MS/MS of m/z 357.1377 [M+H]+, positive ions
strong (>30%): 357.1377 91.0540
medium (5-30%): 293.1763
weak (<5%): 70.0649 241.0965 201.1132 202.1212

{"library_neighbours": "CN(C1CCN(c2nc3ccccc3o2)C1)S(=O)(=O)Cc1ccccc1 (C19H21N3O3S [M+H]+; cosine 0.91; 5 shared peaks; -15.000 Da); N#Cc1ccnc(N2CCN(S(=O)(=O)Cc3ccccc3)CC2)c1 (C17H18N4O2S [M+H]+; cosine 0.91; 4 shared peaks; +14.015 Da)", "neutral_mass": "356.1307", "formula": "C18H20N4O2S", "precursor_ion": "C18H21N4O2S+", "name": "N-[1-(6-cyanopyridin-3-yl)pyrrolidin-3-yl]-N-methyl-1-phenylmethanesulfonamide", "smiles": "N1(c2ccc(C#N)nc2)CCC(N(C)S(=O)(=O)Cc2ccccc2)C1", "instrument": "Orbitrap ID-X", "collision_energy": "NCE 20"}
